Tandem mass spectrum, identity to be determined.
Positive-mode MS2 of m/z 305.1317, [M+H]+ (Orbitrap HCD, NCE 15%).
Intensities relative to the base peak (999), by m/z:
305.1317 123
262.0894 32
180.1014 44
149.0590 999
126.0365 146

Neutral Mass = 304.1245
Precursor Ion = C16H21N2O2S+
Fragments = 262.0894 C14H16NO2S+; 180.1014 C10H14NO2+; 149.0590 C9H9O2+; 126.0365 C6H8NS+
Formula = C16H20N2O2S
Rdbe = 8
Groups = tertiary amine; benzene ring; thiazole
Smiles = Cc1nc(C)c(CN(C)Cc2ccc3c(c2)OCCO3)s1
